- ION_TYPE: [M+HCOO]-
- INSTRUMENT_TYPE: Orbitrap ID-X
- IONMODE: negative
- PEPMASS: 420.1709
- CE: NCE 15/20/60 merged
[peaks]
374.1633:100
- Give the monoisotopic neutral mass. 375.1729
- Give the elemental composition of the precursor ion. C19H26N5O4S-
- MolecularFormula: C18H25N5O2S
- Determine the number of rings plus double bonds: 9
- Functional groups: amide; thioether; benzene ring
- Please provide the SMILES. CCn1c(SCC(N)=O)nnc1C(NC(=O)c1cccc(C)c1)C(C)C
